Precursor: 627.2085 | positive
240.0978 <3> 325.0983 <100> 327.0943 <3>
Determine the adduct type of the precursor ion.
[2M+Na]+
From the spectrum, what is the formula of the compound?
C16H18N2O2S
Molecular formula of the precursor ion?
C32H36N4NaO4S2+
Which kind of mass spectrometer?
Bruker timsTOF Pro 2
CE:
60 eV
Collision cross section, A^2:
247.8
